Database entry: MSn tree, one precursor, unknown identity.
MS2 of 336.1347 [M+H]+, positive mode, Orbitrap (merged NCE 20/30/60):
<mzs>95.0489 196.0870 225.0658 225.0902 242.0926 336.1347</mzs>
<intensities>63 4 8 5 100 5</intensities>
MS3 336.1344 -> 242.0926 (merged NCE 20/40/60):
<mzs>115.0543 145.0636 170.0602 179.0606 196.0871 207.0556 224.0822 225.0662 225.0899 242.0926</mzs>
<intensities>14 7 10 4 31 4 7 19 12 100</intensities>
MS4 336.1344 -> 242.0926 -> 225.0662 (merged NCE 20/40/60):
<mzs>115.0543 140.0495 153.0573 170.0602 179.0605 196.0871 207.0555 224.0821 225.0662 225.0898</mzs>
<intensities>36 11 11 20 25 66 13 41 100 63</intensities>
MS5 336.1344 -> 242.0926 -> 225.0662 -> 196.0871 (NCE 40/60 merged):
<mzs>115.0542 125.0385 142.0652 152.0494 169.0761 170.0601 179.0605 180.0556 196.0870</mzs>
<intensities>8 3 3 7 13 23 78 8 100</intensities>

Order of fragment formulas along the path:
C19H18N3O3+ -(C6H6O)-> C13H12N3O2+ -(H3N)-> C13H9N2O2+
Q: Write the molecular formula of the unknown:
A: C19H17N3O3
Q: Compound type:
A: Organoheterocyclic compounds > Diazanaphthalenes > Benzodiazines
Q: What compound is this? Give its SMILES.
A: Cc1ccc(CNc2ncnc3ccc(-c4ccc(CO)o4)cc23)o1
